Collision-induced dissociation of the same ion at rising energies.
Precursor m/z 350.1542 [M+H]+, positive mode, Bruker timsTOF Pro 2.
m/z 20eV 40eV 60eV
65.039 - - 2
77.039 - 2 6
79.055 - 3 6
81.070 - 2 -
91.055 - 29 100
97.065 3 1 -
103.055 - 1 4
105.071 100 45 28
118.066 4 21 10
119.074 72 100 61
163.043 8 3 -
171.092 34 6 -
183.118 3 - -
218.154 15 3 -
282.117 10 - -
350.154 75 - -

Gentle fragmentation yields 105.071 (C8H9+) as the main ion, while stronger fragmentation makes 91.055 (C7H7+) the main ion.
Identify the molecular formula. C17H23N3O3S. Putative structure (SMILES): O=S(=O)(CC1CCOCC1)NCc1ccc(Cn2cccn2)cc1.
